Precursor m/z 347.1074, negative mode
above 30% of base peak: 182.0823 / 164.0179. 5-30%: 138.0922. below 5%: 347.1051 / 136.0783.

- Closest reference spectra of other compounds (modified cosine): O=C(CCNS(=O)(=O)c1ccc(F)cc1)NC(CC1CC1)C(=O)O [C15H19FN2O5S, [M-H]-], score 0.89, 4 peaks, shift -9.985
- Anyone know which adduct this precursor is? [M-H]-
- Mass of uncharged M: 348.1144
- Possible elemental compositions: C17H20N2O4S (+0.9 ppm), C15H25O5PS (-3.9 ppm), C23H15F3 (+6.0 ppm), C13H26ClFO5S (-7.7 ppm), C15H19F3N2O2S (+7.9 ppm); 90 CHNOPSFCl formulas within 10 ppm
- Formula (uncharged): C17H20N2O4S
- Major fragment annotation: 182.0823 C9H12NO3-; 164.0179 C8H6NOS-; 138.0922 C8H12NO-
- Neutral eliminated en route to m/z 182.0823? C8H7NOS
- Compound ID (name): 1-[3-(3-oxo-3,4-dihydro-2H-1,4-benzothiazin-4-yl)propanoyl]piperidine-2-carboxylic acid
- Any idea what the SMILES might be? O=C(O)C1CCCCN1C(=O)CCN1C(=O)CSc2ccccc21
- Instrument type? Bruker timsTOF Pro 2
- CE: 20 eV
- CCS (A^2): 252.5
